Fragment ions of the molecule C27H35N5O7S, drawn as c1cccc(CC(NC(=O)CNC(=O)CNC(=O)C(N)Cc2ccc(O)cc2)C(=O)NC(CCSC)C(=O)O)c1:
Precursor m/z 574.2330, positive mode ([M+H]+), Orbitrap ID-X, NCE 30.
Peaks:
intense, > 30 %:
120.081 / 278.113 / 177.102 / 221.092 / 136.076 / 150.058
moderate, 5–30 %:
297.127 / 205.097 / 397.186 / 262.118 / 234.124 / 193.097
